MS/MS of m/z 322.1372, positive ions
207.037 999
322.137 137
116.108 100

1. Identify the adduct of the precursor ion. [M+H]+
2. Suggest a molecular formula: C16H17F2N3O2
3. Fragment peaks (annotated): 207.037 C10H5F2N2O+; 116.108 C6H14NO+
4. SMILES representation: CC1COCCN(C(=O)c2c[nH]nc2-c2c(F)cccc2F)C1
5. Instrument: Bruker timsTOF Pro 2
6. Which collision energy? 20 eV
7. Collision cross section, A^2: 166.9
